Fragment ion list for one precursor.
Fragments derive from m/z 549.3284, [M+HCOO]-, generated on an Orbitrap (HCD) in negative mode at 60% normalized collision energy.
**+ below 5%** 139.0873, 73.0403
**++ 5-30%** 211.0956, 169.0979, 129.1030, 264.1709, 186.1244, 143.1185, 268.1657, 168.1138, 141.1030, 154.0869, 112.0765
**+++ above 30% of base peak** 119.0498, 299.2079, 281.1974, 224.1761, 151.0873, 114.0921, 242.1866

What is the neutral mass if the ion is [M+HCOO]-? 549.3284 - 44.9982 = 504.3302 Da.
47 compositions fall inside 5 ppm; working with C27H44N4O5 (-1.9 ppm; RDBE 8).
With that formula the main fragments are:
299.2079 C14H27N4O3-, loss of C14H18O4
242.1866 C12H24N3O2-, loss of C16H21NO5
224.1761 C12H22N3O-, loss of C16H23NO6
211.0956 C9H13N3O3-, loss of C19H32NO4
151.0873 C8H11N2O-, loss of C20H34N2O6
119.0498 C8H7O-, loss of C20H38N4O6
114.0921 C6H12NO-, loss of C22H33N3O6
Candidate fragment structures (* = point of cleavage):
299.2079 *NC(*)C(=O)NC(C(=O)NCCCCCC(N)=O)C(C)CC
242.1866 *NC(C(=O)NCCCCCC(N)=O)C(C)CC
211.0956 *C(=O)NC(*)C(=O)NCCCCCC(N)=O
119.0498 *C(*)Cc1ccc(O)cc1
Spectrum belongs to dihexa (C27H44N4O5); structure given as CCCCCC(=O)NC(Cc1ccc(O)cc1)C(=O)NC(C(=O)NCCCCCC(N)=O)C(C)CC.
